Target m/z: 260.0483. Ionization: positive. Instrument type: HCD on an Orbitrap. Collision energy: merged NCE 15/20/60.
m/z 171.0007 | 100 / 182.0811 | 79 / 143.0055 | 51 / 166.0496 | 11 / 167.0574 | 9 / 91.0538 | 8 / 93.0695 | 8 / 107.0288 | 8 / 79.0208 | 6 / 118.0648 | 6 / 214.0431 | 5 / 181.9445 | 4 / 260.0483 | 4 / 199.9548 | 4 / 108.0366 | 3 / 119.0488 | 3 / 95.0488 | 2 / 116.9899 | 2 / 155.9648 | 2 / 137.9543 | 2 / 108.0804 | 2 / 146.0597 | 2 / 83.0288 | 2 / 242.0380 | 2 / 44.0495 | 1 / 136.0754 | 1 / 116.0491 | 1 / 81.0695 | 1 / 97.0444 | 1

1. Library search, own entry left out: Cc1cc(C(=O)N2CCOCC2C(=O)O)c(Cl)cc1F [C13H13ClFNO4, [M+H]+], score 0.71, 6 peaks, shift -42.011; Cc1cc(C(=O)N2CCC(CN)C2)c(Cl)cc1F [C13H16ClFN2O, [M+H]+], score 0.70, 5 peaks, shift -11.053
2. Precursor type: [M+H]+
3. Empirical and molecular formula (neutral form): C11H11ClFNO3
4. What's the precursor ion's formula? C11H12ClFNO3+
5. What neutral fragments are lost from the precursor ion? CH2O2 (formic acid (or H2O + CO)) to 214.0431
6. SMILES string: Cc1cc(C(=O)NC(C)C(=O)O)c(Cl)cc1F
